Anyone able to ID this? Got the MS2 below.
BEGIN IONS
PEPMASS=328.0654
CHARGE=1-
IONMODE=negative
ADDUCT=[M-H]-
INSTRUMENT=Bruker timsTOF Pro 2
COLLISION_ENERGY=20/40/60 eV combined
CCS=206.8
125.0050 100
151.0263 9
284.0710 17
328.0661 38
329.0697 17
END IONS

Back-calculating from [M-H]-, 328.0654 + 1.0073 yields a neutral mass of 329.0727 Da.
Against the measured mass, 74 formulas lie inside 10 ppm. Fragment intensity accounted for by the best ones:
C10H15N7O2S2 -0.6 ppm, 88%
C15H9F2N5O2 +0.7 ppm, 88%
C11H14F3NO7 +1.3 ppm, 88%
C17H15NO4S +1.5 ppm, 88%
Fragment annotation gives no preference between C17H15NO4S and C10H15N7O2S2; C17H15NO4S is the formula (+1.5 ppm, RDBE 11).
Reading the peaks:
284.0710 C16H14NO2S-, loss of carbon dioxide (CO2)
125.0050 C6H5OS-, loss of C11H9NO3
Fragments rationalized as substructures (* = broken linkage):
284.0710 *c1ccc(CNC(=O)C2CSc3ccccc3O2)cc1
125.0050 *Oc1ccccc1S*
Candidate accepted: O=C(O)c1ccc(CNC(=O)C2CSc3ccccc3O2)cc1, C17H15NO4S.
Note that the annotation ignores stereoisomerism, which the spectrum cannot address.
